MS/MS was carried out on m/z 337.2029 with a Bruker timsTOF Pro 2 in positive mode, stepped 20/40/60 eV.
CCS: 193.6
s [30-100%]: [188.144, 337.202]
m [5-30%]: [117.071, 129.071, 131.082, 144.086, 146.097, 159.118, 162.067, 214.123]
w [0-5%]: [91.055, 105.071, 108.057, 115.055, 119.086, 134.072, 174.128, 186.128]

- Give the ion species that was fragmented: [M+H]+
- What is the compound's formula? C20H24N4O
- Translate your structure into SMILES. CC(C)c1cccc2c1CCN(Cc1cc(-c3cnn(C)c3)no1)C2
